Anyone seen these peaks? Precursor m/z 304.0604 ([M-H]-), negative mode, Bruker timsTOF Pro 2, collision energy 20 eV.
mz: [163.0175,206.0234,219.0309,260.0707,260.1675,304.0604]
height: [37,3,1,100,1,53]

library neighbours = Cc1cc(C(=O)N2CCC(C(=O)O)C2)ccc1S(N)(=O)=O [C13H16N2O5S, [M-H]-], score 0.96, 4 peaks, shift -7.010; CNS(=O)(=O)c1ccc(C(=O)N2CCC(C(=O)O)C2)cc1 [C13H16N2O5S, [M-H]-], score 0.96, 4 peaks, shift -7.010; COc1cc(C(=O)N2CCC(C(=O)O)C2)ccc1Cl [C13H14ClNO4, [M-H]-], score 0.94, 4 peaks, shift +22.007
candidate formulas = C13H11F4NO3 (+0.6 ppm), C9H21FNO3PS2 (-2.5 ppm), C7H17Cl2N5O4 (+6.3 ppm), C6H14F3N7S2 (-9.0 ppm); 57 CHNOPSFCl formulas within 10 ppm
formula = C13H11F4NO3
fragments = 260.0707 C12H10F4NO-, 206.0234 C8H4F4NO-, 163.0175 C7H3F4-
groups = carboxylic acid, amide, benzene ring, pyrrolidine, trifluoromethyl, aryl fluoride
name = 1-[3-fluoro-5-(trifluoromethyl)benzoyl]pyrrolidine-3-carboxylic acid
smiles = O=C(O)C1CCN(C(=O)c2cc(F)cc(C(F)(F)F)c2)C1
